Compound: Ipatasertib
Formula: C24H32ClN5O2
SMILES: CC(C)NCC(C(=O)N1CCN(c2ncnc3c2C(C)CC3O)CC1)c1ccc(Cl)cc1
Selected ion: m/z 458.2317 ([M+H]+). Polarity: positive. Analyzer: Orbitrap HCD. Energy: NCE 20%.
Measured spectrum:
72.0805,25.5 "C4H10N+" / 235.1554,5.8 "C12H19N4O+" / 369.1472,5.5 "C20H22ClN4O+" / 387.1579,44.9 "C20H24ClN4O2+" / 458.2309,100.0 "C24H33ClN5O2+"
